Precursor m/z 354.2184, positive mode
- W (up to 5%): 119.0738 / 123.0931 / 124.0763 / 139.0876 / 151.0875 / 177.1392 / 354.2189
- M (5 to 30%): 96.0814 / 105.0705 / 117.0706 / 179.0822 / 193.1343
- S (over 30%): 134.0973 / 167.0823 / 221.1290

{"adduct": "[M+H]+", "formula": "C21H27N3O2", "precursor_ion": "C21H28N3O2+", "fragments": "221.1290 C12H17N2O2+; 167.0823 C8H11N2O2+; 134.0973 C9H12N+", "smiles": "CC(C)(CN1C(=O)N2CCCC3CC32C1=O)N1CCc2ccccc2C1", "instrument": "Bruker timsTOF Pro 2", "collision_energy": "40 eV", "ccs": "185.2"}
